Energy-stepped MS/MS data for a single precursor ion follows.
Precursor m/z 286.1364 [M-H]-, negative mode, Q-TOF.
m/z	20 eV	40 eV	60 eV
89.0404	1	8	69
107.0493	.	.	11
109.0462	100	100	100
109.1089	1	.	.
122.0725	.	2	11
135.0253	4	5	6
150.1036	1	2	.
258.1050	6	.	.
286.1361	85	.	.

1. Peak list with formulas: 122.0725 C6H8N3-; 109.0462 C7H6F-
2. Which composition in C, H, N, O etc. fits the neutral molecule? C16H18FN3O
3. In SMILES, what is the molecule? c1cc(F)cc(CC(=O)Nc2cc(C3CCC3)nn2C)c1
